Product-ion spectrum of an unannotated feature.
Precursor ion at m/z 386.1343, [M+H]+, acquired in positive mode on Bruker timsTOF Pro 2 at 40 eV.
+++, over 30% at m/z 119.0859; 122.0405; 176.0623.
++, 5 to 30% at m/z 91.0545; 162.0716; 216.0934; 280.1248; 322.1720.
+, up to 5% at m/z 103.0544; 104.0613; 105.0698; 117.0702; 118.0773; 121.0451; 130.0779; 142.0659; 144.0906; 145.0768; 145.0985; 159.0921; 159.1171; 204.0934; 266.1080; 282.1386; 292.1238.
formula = C20H20FN3O2S
name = 4-cyclopropyl-3-[(2,5-dimethylphenyl)methanesulfonyl]-5-(2-fluorophenyl)-4H-1,2,4-triazole
smiles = Cc1ccc(C)c(CS(=O)(=O)c2nnc(-c3ccccc3F)n2C2CC2)c1
